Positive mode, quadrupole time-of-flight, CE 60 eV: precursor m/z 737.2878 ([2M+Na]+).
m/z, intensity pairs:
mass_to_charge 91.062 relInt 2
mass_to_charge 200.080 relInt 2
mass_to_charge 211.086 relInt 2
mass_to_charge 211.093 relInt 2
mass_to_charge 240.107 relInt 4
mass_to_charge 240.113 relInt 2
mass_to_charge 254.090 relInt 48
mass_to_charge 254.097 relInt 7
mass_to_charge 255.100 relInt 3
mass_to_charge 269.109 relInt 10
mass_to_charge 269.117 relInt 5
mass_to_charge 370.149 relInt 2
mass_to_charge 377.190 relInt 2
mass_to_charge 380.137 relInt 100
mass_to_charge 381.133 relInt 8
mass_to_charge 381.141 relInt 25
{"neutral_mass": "357.1489", "fragments": "254.090 C12H13N3NaO2+", "formula": "C19H20FN3O3", "groups": "amide, benzene ring, pyridine, aryl fluoride", "smiles": "CCC(Oc1ccccc1F)C(=O)Nc1ccc(NC(=O)C2CC2)nc1"}
